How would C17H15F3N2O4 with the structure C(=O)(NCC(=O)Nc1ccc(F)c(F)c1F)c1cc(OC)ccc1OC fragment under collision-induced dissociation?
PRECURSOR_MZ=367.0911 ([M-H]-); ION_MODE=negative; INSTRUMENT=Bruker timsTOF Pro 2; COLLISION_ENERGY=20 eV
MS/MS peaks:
>30%: 154.011 [C7H2F2NO-] / 220.062 [C11H10NO4-] / 315.059 / 347.085 [C17H13F2N2O4-] / 367.092 [C17H14F3N2O4-]. 5-30%: 146.022 [C6H3F3N-] / 300.036.
